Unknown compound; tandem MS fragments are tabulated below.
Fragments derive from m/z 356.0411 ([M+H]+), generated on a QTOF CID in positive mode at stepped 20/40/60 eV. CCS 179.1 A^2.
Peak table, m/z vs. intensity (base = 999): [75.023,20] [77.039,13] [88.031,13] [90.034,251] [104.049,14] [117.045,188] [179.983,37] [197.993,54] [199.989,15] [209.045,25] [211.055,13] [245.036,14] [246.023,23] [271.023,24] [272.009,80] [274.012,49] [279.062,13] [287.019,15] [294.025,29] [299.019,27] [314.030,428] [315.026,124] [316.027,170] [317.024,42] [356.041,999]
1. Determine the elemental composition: C15H9ClF3N3O2
2. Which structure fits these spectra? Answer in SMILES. Cc1nc(-c2ccc(Oc3ncc(C(F)(F)F)cc3Cl)cc2)no1
3. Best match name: 3-chloro-2-[4-(5-methyl-1,2,4-oxadiazol-3-yl)phenoxy]-5-(trifluoromethyl)pyridine
